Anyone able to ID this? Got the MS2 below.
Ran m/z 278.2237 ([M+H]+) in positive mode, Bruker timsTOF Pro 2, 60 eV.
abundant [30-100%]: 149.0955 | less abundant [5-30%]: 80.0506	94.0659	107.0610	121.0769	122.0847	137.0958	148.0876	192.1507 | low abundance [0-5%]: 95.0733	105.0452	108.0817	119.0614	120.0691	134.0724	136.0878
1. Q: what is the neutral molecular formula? C16H27N3O
2. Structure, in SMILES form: Cc1nc(NCCC2(O)CCC2)nc(C)c1CC(C)C
